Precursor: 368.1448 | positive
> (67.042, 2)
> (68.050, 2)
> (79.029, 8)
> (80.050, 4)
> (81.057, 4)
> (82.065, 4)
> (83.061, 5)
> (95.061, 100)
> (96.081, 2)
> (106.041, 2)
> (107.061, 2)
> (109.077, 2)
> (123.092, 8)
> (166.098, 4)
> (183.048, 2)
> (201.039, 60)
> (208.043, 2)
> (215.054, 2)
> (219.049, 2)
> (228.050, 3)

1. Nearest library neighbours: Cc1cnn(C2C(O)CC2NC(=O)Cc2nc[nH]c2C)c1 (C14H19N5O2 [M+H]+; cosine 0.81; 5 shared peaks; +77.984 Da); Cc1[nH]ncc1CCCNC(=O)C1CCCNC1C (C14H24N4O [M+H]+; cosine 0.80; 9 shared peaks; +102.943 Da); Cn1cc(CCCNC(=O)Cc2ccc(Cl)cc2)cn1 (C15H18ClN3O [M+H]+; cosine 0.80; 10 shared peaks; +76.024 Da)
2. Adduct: [M+H]+
3. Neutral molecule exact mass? 367.1368
4. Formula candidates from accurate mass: C15H16F3N7O (+1.9 ppm), C15H27FNO4PS (-2.0 ppm), C18H15F2N7 (+5.0 ppm), C13H24ClFN5O2P (+9.5 ppm); 86 CHNOPSFCl formulas within 10 ppm
5. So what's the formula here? C15H16F3N7O
6. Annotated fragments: 228.050 C8H5F3N5+; 201.039 C7H4F3N4+; 166.098 C8H12N3O+; 83.061 C4H7N2+; 80.050 C5H6N+; 79.029 C4H3N2+
7. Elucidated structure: Cc1cc(C(=O)NCCCc2cnn(C)c2)n2nc(C(F)(F)F)nc2n1
8. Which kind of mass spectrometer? Bruker timsTOF Pro 2
9. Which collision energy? 60 eV
10. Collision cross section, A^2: 178.1
